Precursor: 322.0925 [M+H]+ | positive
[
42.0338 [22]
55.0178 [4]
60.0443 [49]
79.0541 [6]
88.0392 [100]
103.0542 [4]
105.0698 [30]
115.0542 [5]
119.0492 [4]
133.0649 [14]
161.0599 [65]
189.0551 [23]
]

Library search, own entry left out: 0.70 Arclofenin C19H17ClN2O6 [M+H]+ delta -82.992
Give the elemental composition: C15H15NO7
Product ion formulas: 189.0551 C11H9O3+; 161.0599 C10H9O2+; 88.0392 C3H6NO2+; 60.0443 C2H6NO+; 42.0338 C2H4N+
Assigned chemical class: Coumarins and derivatives / Hydroxycoumarins
Which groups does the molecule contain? carboxylic acid, phenol, tertiary amine, benzene ring
What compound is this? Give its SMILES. Cc1cc(=O)oc2c(CN(CC(=O)O)CC(=O)O)c(O)ccc12
Name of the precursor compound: Calcein Blue
MS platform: Orbitrap ID-X
CE: NCE 60%
